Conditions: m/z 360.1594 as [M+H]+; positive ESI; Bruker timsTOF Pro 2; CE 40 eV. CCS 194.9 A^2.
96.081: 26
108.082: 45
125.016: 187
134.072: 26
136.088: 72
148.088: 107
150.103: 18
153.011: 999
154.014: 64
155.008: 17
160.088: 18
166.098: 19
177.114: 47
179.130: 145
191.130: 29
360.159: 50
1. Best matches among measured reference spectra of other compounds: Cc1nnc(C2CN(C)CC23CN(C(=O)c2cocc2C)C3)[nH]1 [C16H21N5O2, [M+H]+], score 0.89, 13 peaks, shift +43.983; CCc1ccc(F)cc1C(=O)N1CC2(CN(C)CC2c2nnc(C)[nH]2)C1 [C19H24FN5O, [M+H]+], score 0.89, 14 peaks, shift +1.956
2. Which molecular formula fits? C18H22ClN5O
3. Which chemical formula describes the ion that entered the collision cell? C18H23ClN5O+
4. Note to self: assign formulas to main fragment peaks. 179.130 C9H15N4+; 153.011 C8H6ClO+; 125.016 C7H6Cl+
5. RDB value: 10
6. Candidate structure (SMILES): Cc1nnc(C2CN(C)CC23CN(C(=O)c2ccc(Cl)cc2C)C3)[nH]1
7. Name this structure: 2-(4-chloro-2-methylbenzoyl)-6-methyl-8-(5-methyl-4H-1,2,4-triazol-3-yl)-2,6-diazaspiro[3.4]octane
